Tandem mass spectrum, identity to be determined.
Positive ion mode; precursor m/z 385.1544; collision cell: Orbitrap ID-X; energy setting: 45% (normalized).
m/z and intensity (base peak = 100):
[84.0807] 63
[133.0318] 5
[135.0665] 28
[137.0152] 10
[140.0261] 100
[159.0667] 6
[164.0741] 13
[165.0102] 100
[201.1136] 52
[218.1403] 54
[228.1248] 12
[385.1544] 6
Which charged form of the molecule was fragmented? [M+H]+. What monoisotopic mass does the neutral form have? 384.1465. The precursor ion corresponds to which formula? C19H22ClN6O+. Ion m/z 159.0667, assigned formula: C8H7N4+. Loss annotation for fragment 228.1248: C7H8ClNO. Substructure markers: 84.0807 = tetrahydropyridinium (piperidine type). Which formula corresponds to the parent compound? C19H21ClN6O. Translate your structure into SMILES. O=C(CNc1cccc(Cl)c1)NC1CCCN(c2ncnc3[nH]ccc23)C1. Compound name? BTK IN-1.
